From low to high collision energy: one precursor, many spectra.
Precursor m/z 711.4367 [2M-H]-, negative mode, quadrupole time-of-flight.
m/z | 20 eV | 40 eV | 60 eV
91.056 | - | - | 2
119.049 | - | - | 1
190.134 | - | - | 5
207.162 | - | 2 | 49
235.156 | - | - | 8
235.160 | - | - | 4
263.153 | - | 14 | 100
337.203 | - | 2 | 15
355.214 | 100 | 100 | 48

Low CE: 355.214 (C20H27N4O2-) most intense. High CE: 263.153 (C13H19N4O2-) most intense.
{"formula": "C20H28N4O2", "smiles": "CC(C)c1nc(CC2CCN(C(=O)C(O)Cc3ccccc3)CC2)n[nH]1"}
